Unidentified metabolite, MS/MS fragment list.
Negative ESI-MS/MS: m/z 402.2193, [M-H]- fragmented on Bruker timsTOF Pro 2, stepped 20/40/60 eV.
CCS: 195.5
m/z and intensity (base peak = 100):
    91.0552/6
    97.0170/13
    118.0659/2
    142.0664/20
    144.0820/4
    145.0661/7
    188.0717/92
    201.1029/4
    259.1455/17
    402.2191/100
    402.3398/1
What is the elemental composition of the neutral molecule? C25H29N3O2. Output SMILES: CC(CC(=O)NC(Cc1ccccc1)C(=O)N1CCCC1)c1c[nH]c2ccccc12.
